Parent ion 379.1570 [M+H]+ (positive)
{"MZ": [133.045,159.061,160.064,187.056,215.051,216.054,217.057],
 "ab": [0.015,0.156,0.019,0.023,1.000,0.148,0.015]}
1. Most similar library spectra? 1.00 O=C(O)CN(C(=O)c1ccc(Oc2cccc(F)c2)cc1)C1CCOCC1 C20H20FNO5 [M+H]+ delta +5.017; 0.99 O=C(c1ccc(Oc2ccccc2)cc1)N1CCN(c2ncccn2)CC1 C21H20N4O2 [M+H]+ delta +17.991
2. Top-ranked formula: C21H19FN4O2
3. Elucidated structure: c1cc(C(=O)N2CCN(c3ncccn3)CC2)ccc1Oc1ccc(F)cc1
4. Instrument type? Bruker timsTOF Pro 2
5. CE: 40 eV
6. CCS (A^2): 195.4
